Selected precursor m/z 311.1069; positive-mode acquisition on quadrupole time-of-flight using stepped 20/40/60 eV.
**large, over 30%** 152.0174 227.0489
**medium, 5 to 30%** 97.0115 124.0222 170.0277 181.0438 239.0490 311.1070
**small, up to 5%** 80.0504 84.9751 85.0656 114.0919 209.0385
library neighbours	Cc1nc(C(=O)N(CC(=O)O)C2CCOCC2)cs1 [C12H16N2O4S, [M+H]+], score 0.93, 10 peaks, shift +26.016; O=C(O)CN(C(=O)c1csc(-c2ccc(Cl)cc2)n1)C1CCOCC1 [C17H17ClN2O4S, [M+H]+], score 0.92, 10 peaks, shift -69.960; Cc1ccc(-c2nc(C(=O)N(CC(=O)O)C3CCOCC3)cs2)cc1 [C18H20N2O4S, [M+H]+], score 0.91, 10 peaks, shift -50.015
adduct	[M+H]+
formula	C14H18N2O4S
precursor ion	C14H19N2O4S+
fragments	227.0489 C9H11N2O3S+; 181.0438 C8H9N2OS+; 152.0174 C7H6NOS+
name	2-[1-(2-cyclopropyl-1,3-thiazol-4-yl)-N-(oxan-4-yl)formamido]acetic acid
smiles	O=C(O)CN(C(=O)c1csc(C2CC2)n1)C1CCOCC1
